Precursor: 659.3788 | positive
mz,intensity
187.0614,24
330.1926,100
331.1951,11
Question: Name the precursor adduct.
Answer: [2M+H]+
Question: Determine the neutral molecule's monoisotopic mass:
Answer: 329.1852
Question: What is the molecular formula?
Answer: C17H23N5O2
Question: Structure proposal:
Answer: COC1CCN(C(=O)Nc2cnn(-c3ccncc3)c2)CC1(C)C
Question: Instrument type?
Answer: Bruker timsTOF Pro 2
Question: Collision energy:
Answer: 40 eV
Question: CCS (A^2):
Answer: 278.5
